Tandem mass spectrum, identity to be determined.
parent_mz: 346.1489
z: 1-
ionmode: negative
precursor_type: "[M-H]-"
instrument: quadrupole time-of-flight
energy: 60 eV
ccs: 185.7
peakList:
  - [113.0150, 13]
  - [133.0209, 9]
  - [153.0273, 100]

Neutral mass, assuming [M-H]-: 346.1489 + 1.0073 = 347.1562 Da.
formula_candidates=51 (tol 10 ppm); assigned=C17H19F2N5O; error=+1.2 ppm; rdbe=10
Peak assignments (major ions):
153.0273 C7H3F2N2-, loss of C10H15N3O
133.0209 C7H2FN2-, loss of C10H16FN3O
113.0150 C7HN2-, loss of C10H17F2N3O
On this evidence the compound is 2-(5,6-difluoro-1H-1,3-benzodiazol-1-yl)-N-(1-ethyl-1H-pyrazol-4-yl)-3-methylbutanamide (C17H19F2N5O), SMILES CCn1cc(NC(=O)C(C(C)C)n2cnc3cc(F)c(F)cc32)cn1.
